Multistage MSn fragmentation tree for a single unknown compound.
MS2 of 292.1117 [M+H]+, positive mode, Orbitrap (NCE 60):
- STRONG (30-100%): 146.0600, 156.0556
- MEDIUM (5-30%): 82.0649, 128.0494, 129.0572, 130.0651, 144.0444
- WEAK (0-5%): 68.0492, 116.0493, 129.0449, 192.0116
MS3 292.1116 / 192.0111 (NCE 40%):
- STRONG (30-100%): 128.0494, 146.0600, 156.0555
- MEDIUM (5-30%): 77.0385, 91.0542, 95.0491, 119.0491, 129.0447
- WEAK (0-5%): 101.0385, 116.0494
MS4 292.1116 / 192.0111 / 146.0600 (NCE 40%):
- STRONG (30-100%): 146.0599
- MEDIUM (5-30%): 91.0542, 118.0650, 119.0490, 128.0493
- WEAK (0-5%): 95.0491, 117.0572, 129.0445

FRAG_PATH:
C14H18N3O2S+, minus C5H12N2 gives C9H6NO2S+
FORMULA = C14H17N3O2S
SMILES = O=S(=O)(c1cccc2cnccc12)N1CCC(N)CC1
